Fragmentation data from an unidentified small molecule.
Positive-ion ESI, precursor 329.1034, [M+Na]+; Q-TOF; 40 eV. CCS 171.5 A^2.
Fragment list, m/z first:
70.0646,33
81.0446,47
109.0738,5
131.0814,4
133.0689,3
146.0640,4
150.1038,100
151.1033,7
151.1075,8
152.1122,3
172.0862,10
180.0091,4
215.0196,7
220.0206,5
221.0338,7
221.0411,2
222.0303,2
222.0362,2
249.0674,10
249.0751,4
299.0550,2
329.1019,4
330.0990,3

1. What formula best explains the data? C14H18N4O2S
2. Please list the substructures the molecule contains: ester, tertiary amine, pyrrolidine, pyrazole, thiazole
3. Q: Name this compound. ethyl 2-{1-[(1H-pyrazol-3-yl)methyl]pyrrolidin-2-yl}-1,3-thiazole-4-carboxylate
4. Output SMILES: CCOC(=O)c1csc(C2CCCN2Cc2cc[nH]n2)n1
